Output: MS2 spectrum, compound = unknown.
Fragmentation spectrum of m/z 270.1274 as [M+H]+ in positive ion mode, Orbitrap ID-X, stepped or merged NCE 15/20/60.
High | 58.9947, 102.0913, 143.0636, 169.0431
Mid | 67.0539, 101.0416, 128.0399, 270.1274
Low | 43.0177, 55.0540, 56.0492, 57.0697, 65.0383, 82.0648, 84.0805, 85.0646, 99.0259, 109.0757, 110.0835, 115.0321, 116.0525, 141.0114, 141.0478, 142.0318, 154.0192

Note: [M+H]+ assumed; M = 270.1274 - 1.0073 = 269.1201 Da.
Note: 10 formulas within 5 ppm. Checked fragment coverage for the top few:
C12H19N3O2S +1.2 ppm, 100%
C9H20FN3O3S -3.0 ppm, 74%
C7H20ClN7S +4.4 ppm, 63%
Most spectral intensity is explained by C12H19N3O2S; it sits at +1.2 ppm with RDBE 5.
MS2 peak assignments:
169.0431 C7H9N2OS+, loss of C5H11NO
154.0192 C6H6N2OS+, loss of C6H14NO
143.0636 C6H11N2S+, loss of C6H9NO2
128.0399 C5H8N2S+, loss of C7H12NO2
102.0913 C5H12NO+, loss of C7H8N2OS
85.0646 C5H9O+, loss of C7H11N3OS
67.0539 C5H7+, loss of C7H13N3O2S
These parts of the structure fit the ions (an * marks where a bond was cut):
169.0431 *C(=O)Nc1nc(CC)c(C)s1
143.0636 *Nc1nc(CC)c(C)s1
102.0913 *NCC1CCCO1
85.0646 *CC1CCCO1
Match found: C12H19N3O2S / CCc1nc(NC(=O)NCC2CCCO2)sc1C
